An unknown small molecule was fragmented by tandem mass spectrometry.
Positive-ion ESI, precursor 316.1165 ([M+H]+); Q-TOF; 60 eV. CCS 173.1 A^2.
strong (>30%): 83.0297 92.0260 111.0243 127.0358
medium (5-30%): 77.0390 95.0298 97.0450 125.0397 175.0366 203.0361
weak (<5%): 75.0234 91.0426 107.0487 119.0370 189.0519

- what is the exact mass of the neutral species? 315.1082
- Elemental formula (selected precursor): C15H17F3NO3+
- Dominant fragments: 175.0366 C8H6F3O+, 127.0358 C7H5F2+, 92.0260 C6H4O+
- Assignment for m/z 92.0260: C6H4O+
- Loss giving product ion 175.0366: C7H11NO2
- What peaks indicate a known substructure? 77.0390 = phenyl
- What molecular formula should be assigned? C15H16F3NO3
- How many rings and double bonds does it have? 7
- Groups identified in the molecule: amide, benzene ring, trifluoromethyl
- Best-matching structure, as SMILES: O=C(c1cccc(OCC(F)(F)F)c1)N1CC2(CCOC2)C1
